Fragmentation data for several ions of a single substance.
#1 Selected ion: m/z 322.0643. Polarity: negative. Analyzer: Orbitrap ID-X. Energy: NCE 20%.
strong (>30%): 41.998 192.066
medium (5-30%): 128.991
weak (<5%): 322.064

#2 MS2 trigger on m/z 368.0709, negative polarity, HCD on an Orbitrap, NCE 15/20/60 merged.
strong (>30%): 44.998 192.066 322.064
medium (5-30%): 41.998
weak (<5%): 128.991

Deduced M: 323.0716 from 322.0643 as [M-H]-; 323.0727 from 368.0709 as [M+HCOO]-.
1. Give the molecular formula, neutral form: C16H15ClFNO3
2. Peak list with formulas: from the [M-H]- precursor, 192.066 C10H10NO3-, 128.991 C6H3ClF-, 41.998 CNO-
3. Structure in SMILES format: O=C(NCC1(O)CCCc2occc21)c1c(F)cccc1Cl
